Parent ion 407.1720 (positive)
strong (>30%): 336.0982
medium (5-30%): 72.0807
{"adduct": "[M+H]+", "formula": "C22H22N4O4", "rdbe": "14", "smiles": "COc1cc(NC(=O)c2cnc3ccccc3n2)c(C(=O)N2CCCC2)cc1OC", "instrument": "Bruker timsTOF Pro 2", "collision_energy": "20 eV", "ccs": "203.9"}
